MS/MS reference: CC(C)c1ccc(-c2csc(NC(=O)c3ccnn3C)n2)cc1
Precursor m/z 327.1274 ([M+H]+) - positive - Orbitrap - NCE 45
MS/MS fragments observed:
+++, > 30 %: 109.039 [C5H5N2O+] | ++, 5–30 %: 83.060 [C4H7N2+]; 203.027 [C10H7N2OS+]; 245.075 [C13H13N2OS+]; 309.117 [C17H17N4S+] | +, ≤ 5 %: 327.128 [C17H19N4OS+]
